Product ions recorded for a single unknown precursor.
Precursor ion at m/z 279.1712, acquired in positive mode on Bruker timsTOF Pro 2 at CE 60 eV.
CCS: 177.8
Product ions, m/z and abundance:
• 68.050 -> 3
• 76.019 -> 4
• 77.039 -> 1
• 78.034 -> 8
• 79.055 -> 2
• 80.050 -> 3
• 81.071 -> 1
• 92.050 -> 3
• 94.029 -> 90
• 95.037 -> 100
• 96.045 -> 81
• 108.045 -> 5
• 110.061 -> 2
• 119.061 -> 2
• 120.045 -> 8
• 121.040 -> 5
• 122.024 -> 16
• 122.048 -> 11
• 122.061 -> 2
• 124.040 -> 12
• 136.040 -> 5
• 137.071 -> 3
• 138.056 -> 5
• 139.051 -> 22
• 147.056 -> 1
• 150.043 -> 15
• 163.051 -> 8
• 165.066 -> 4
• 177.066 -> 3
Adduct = [M+H]+
Formula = C15H22N2O3
Smiles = CCC1(CC)C(NC(=O)c2cncc(O)c2)CC1OC
Name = N-(2,2-diethyl-3-methoxycyclobutyl)-5-hydroxypyridine-3-carboxamide
